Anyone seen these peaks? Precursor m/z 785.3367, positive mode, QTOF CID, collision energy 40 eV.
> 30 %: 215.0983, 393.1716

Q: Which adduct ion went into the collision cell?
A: [2M+H]+
Q: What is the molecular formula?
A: C22H21FN4O2
Q: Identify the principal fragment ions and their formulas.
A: 215.0983 C13H12FN2+
Q: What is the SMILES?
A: CC(=O)Nc1cccc(C(=O)NC2CCCc3c2cnn3-c2ccccc2F)c1
Q: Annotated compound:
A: 3-acetamido-N-[1-(2-fluorophenyl)-4,5,6,7-tetrahydro-1H-indazol-4-yl]benzamide
